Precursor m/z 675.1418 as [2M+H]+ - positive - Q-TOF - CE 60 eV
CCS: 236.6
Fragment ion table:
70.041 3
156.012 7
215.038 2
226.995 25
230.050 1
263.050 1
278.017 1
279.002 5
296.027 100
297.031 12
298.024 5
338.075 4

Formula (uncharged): C13H15N5O2S2
Main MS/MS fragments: 156.012 C6H6NO2S+
In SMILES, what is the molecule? c1cccc2c1S(=O)(=O)NC(CSc1nncn1C(C)C)=N2
